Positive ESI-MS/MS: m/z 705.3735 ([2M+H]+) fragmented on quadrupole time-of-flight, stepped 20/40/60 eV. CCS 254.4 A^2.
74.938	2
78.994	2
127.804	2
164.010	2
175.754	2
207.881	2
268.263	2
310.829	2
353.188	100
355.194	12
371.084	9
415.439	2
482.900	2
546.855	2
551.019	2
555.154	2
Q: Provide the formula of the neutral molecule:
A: C18H28N2O3S
Q: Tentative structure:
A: CCc1ccc(C(C)(C)CNC(=O)C2CCCN2S(C)(=O)=O)cc1
